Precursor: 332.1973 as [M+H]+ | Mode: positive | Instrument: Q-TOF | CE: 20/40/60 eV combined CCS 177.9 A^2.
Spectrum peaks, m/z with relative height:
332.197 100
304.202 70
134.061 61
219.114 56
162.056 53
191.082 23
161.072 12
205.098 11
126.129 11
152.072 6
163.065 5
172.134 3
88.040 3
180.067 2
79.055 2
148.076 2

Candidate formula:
C18H25N3O3
functional_groups:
amide; lactam; pyridine
Proposed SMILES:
C(=O)(c1cc2c(cn1)OCCC2)N1CCCNC(=O)C1CC(C)C
